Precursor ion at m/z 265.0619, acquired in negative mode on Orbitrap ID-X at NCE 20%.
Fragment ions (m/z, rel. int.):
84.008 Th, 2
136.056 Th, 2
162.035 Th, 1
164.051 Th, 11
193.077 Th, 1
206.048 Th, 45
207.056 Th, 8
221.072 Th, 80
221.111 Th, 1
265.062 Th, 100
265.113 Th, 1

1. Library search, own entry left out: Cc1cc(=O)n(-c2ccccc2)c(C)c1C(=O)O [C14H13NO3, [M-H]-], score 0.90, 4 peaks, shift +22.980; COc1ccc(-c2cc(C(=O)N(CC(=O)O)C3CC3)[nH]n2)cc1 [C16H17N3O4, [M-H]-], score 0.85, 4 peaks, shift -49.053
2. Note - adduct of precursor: [M-H]-
3. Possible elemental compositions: C12H14ClF3O (+2.4 ppm), C8H10N8OS (-2.4 ppm), C7H14N4O5S (+2.6 ppm), C10H11ClN6O (+3.3 ppm), C12H11FN2O4 (-4.2 ppm); 16 CHNOPSFCl formulas within 5 ppm
4. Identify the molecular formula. C12H11FN2O4
5. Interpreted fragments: 221.072 C11H10FN2O2-; 207.056 C10H8FN2O2-; 206.048 C10H7FN2O2-
6. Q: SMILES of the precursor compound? CC1(c2ccc(F)cc2)NC(=O)N(CC(=O)O)C1=O
